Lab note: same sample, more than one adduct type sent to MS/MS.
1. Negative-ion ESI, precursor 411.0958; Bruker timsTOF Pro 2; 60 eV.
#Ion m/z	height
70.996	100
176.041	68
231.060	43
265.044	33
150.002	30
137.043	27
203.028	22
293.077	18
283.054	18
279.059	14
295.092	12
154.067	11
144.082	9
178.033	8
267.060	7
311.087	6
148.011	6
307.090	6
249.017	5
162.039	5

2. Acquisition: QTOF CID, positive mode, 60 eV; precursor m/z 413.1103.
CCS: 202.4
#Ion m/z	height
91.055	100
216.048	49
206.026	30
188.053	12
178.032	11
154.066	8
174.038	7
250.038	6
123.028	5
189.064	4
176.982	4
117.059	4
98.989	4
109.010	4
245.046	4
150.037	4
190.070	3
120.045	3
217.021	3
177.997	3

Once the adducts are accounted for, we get 412.1031 from 411.0958 as [M-H]-; 412.1030 from 413.1103 as [M+H]+.
Q: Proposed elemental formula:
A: C20H20N4O2S2
Q: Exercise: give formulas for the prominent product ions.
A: from the [M-H]- precursor, 265.044 C15H9N2OS-; 231.060 C12H11N2OS-; 203.028 C10H7N2OS-; 176.041 C9H8N2S-; 137.043 C8H9S-
Q: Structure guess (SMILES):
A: Cc1nnsc1C(=O)Nc1sc2c(c1C(=O)NCc1ccccc1)CCCC2
